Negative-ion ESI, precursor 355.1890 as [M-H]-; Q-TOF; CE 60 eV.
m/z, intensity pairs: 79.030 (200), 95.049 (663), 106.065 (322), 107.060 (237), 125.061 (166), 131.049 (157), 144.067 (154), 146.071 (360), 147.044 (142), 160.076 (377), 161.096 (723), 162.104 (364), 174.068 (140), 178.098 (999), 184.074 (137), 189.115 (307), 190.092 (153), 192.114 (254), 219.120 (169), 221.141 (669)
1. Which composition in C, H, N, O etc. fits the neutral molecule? C18H24N6O2
2. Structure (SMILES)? CCc1ncncc1C(=O)N1CC(c2nc(COC)n[nH]2)C(C2CC2)C1
3. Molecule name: 5-[(3R,4R)-3-cyclopropyl-4-[3-(methoxymethyl)-1H-1,2,4-triazol-5-yl]pyrrolidine-1-carbonyl]-4-ethylpyrimidine
